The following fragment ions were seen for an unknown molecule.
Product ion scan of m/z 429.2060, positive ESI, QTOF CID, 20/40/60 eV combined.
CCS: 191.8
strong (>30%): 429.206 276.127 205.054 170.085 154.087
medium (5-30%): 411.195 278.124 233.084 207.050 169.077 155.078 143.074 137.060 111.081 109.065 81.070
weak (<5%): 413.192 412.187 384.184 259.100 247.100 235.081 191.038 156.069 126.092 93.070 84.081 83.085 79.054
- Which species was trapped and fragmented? [M+H]+
- Elemental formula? C23H29ClN4O2
- Inferred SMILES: CC1(C)Cc2c(cnn2-c2ccccc2Cl)CN(C(=O)CCC2(C)CCC(=O)N2)C1
